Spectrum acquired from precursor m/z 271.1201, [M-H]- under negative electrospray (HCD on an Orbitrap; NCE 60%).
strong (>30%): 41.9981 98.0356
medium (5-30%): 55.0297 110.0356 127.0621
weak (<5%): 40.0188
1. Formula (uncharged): C14H16N4O2
2. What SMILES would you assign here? O=C(NCCc1n[nH]c(=O)[nH]1)C1CC1c1ccccc1
